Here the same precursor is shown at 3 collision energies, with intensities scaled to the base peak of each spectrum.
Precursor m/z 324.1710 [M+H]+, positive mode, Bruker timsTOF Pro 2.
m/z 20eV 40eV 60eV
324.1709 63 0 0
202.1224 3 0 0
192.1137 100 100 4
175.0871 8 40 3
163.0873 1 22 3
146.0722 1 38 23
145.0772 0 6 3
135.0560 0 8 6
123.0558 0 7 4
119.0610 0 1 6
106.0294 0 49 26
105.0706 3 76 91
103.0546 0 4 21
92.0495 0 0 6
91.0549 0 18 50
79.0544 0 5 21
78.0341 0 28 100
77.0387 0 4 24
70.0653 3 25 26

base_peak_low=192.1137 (C10H14N3O+); base_peak_high=78.0341 (C5H4N+)
1. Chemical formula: C19H21N3O2
2. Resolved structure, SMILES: O=C(NC1CCN(C(=O)CCc2ccccc2)C1)c1ccccn1
3. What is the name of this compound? N-[1-(3-phenylpropanoyl)pyrrolidin-3-yl]pyridine-2-carboxamide
